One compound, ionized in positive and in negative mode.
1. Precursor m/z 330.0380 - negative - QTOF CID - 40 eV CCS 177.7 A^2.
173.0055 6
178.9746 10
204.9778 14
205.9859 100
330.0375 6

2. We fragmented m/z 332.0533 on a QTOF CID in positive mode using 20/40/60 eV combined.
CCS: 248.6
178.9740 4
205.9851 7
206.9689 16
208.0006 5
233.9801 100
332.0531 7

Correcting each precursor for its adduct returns 331.0453 from 330.0380 as [M-H]-; 331.0460 from 332.0533 as [M+H]+.
- Composition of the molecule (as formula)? C15H13N3O2S2
- For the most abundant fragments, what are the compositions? from the [M+H]+ precursor, 233.9801 C9H4N3OS2+; 208.0006 C8H6N3S2+; 205.9851 C8H4N3S2+
- Output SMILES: C=CC1OCCC1C(=O)Nc1nc2ccc3scnc3c2s1
